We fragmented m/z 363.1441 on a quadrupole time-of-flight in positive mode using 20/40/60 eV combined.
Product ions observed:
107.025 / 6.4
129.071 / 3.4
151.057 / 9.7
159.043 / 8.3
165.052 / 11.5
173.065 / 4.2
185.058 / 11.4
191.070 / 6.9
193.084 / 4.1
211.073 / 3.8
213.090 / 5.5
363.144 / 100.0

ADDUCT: [M+H]+
NEUTRAL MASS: 362.1354
FORMULA: C18H17F3N4O
RDBE: 11
GROUPS: aniline nitrogen, benzene ring, pyrrolidine, pyrimidine, trifluoromethyl
SMILES: Cc1noc2ncnc(N3CCCC3(C)c3ccc(C(F)(F)F)cc3)c12
